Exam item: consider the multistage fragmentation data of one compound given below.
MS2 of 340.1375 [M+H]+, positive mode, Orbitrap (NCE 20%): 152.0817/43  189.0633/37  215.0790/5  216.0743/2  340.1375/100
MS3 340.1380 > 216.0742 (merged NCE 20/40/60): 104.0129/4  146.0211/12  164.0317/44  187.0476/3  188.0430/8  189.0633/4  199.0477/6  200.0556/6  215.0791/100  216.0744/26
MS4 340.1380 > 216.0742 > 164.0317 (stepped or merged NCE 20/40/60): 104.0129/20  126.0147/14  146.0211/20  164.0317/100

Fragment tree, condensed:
C15H17F3N5O+ -(C6H8N2O)-> C9H9F3N3+ -(FH5N2)-> C9H4F2N+
formula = C15H16F3N5O
smiles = Cn1ccnc(N2CCN(c3ccc(C(F)(F)F)cn3)CC2)c1=O
